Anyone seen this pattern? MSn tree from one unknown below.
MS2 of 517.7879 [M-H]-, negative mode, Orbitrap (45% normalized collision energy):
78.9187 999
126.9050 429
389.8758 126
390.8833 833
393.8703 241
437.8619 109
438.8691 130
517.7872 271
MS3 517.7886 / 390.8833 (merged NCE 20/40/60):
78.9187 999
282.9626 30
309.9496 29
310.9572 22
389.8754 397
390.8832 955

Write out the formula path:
C15H7Br2INO2-, minus I gives C15H7Br2NO2-
Top-ranked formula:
C15H8Br2INO2
Can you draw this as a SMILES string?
O=C1Nc2ccc(I)cc2C1=Cc1cc(Br)c(O)c(Br)c1
